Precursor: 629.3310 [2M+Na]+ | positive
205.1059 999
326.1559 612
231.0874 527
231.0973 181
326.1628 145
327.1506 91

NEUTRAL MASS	303.1695
FORMULA	C15H21N5O2
FRAGMENTS	205.1059 C8H14N4NaO+
SMILES	Cc1cc(C)c(C(=O)NCC2CCC(c3n[nH]c(C)n3)O2)[nH]1
INSTRUMENT	Bruker timsTOF Pro 2
COLLISION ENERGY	60 eV
CCS	236.0
